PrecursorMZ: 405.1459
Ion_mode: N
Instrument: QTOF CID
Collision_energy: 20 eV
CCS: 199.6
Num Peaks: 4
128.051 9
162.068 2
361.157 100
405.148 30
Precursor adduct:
[M-H]-
Candidate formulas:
C23H22N2O5 (+0.8 ppm), C26H27ClS (+2.4 ppm), C13H21ClF2N10O (-6.1 ppm); 161 CHNOPSFCl formulas within 10 ppm
Which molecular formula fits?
C23H22N2O5
What's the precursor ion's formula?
C23H21N2O5-
Assign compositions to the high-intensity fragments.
361.157 C22H21N2O3-, 128.051 C9H6N-
Deduced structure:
COc1cc2c(cc1OC)C(CC(=O)O)N(C(=O)c1cncc3ccccc13)CC2
